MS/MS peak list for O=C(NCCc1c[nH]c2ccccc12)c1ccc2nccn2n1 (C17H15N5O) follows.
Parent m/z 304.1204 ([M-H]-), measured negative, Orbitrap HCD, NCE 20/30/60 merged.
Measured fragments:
over 30%: 118.040 [C6H4N3-], 304.120 [C17H14N5O-]
5 to 30%: 41.998 [CNO-], 161.046 [C7H5N4O-], 91.029
